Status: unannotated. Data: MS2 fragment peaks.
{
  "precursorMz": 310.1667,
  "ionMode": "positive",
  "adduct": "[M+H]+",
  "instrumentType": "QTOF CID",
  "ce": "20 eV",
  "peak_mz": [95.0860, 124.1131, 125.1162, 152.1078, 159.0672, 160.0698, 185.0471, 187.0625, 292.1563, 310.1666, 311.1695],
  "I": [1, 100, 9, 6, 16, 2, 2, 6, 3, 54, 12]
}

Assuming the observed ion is [M+H]+, M is 310.1667 - 1.0073 = 309.1594 Da.
21 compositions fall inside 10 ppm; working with C17H19N5O (+1.5 ppm; RDBE 11).
Major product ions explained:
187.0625 C9H7N4O+, loss of C8H13N
159.0672 C8H7N4+, loss of C9H13NO
124.1131 C8H14N+, loss of C9H6N4O
Annotated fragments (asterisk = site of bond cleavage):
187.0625 *c1nc(-c2ccn3cncc3c2)no1
124.1131 *C12CCCCC1NCC2
Everything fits rac-(3aR,7aS)-3a-(3-{imidazo[1,5-a]pyridin-7-yl}-1,2,4-oxadiazol-5-yl)-octahydro-1H-indole, C17H19N5O, SMILES c1cn2cncc2cc1-c1noc(C23CCCCC2NCC3)n1.
